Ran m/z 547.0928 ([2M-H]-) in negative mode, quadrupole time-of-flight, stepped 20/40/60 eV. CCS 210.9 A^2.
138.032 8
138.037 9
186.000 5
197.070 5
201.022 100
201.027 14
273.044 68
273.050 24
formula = C11H14O6S
fragments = 273.044 C11H13O6S-; 201.022 C8H9O4S-; 186.000 C7H6O4S-
smiles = c1c(S(=O)(=O)CCC(=O)O)ccc(OC)c1OC
name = 3-(3,4-dimethoxybenzenesulfonyl)propanoic acid
